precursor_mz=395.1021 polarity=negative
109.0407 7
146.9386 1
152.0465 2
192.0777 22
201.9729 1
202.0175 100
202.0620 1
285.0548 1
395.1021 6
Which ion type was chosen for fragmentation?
[M-H]-
Which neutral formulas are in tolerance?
C18H27Cl2FO2S (+0.2 ppm), C25H17FN2S (-0.7 ppm), C19H17ClN6O2 (-2.0 ppm), C14H20ClF3N6S (-4.3 ppm); 96 CHNOPSFCl formulas within 5 ppm
Determine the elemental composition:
C19H17ClN6O2
Identify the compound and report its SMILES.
CC(=O)c1cc(C(=O)NC(C)Cn2ccc(-c3ccc(C#N)c(Cl)c3)n2)[nH]n1
Instrument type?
Orbitrap ID-X
CE:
NCE 30
